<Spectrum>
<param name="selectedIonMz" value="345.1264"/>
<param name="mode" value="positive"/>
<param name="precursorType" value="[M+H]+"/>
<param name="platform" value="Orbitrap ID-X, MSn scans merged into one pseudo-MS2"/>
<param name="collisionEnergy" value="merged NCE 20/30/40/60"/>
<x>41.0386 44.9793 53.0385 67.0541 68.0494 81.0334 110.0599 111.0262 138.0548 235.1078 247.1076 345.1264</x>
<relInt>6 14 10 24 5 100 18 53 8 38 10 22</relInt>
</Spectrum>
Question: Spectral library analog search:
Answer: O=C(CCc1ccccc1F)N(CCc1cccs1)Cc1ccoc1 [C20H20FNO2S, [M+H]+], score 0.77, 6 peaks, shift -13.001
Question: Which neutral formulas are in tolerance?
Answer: C18H20N2O3S (-1.0 ppm), C18H17F5O (-2.4 ppm), C12H23Cl2FN4O2 (+2.7 ppm), C14H23ClF2O5 (-3.2 ppm), C12H26Cl2N4OS (-3.8 ppm); 39 CHNOPSFCl formulas within 5 ppm
Question: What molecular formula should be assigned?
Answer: C18H20N2O3S
Question: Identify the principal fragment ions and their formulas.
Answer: 235.1078 C12H15N2O3+, 111.0262 C6H7S+, 81.0334 C5H5O+
Question: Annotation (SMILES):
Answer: Cc1noc(C)c1CC(=O)N(CCc1cccs1)Cc1ccoc1
